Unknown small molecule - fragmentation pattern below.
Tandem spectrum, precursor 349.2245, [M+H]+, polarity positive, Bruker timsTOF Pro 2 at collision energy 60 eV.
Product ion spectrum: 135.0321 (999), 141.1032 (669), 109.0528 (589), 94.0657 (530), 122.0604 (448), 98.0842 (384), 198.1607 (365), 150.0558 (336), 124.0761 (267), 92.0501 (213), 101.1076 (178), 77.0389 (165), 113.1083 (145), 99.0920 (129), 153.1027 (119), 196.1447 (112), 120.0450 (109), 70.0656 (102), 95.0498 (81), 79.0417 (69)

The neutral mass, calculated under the [M+H]+ assumption, is 349.2245 - 1.0073 = 348.2172 Da.
The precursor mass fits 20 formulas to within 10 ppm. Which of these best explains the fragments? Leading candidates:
C11H28N10OS +1.1 ppm, 98%
C18H28N4O3 +3.1 ppm, 100%
C12H29N8O2P +6.1 ppm, 93%
Fragment-based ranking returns C18H28N4O3; error = +3.1 ppm, RDBE = 7.
Reading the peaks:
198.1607 C10H20N3O+, loss of C8H9NO2
150.0558 C8H8NO2+, loss of C10H21N3O
141.1032 C7H13N2O+, loss of C11H16N2O2
124.0761 C7H10NO+, loss of C11H19N3O2
122.0604 C7H8NO+, loss of C11H21N3O2
98.0842 C5H10N2+, loss of C13H19N2O3
94.0657 C6H8N+, loss of C12H21N3O3
Confirmed: COc1ccccc1NC(=O)C(=O)NCC(C)CN1CCN(C)CC1 (C18H28N4O3).
